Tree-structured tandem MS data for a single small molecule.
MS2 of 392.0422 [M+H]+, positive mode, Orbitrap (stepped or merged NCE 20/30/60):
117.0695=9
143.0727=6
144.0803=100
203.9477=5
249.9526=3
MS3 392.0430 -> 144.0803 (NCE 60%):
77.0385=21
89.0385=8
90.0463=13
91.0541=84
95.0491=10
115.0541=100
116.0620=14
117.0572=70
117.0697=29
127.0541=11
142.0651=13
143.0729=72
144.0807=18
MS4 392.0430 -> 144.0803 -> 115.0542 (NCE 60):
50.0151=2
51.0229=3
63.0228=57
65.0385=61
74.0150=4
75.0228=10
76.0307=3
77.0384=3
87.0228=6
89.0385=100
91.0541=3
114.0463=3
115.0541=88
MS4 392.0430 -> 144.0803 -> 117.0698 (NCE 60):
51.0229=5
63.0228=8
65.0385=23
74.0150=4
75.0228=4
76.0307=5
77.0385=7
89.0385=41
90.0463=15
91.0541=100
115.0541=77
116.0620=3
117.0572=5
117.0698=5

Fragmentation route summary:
C17H19BrN3OS+ -(C7H9BrN2OS)-> C10H10N+ -(CH3N)-> C9H7+
C17H19BrN3OS+ -(C7H9BrN2OS)-> C10H10N+ -(CHN)-> C9H9+
- Give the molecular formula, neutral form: C17H18BrN3OS
- Please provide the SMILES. CC(C)c1sc(Br)nc1C(=O)NCCc1c[nH]c2ccccc12
